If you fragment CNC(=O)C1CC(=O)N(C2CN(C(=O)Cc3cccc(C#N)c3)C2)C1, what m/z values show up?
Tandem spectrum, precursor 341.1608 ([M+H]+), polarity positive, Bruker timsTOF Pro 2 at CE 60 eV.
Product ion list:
| m/z | rel. int. |
|---|---|
| 68.050 | 135 |
| 86.061 | 145 |
| 89.039 | 314 |
| 94.065 | 334 |
| 96.047 | 61 |
| 96.081 | 85 |
| 98.062 | 143 |
| 110.061 | 108 |
| 112.039 | 71 |
| 112.076 | 138 |
| 114.055 | 192 |
| 116.050 | 999 |
| 121.077 | 53 |
| 122.061 | 226 |
| 126.056 | 729 |
| 140.071 | 299 |
CCS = 180.9
